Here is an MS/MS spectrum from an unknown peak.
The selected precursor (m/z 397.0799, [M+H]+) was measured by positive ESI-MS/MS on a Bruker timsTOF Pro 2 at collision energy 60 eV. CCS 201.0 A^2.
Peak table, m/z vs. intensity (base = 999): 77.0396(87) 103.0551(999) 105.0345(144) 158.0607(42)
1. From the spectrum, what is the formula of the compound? C19H16N4O2S2
2. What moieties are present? methoxy, aniline nitrogen, thioether, benzene ring
3. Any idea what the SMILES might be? COc1cccc(Nc2nnc(SCc3ncc(-c4ccccc4)o3)s2)c1
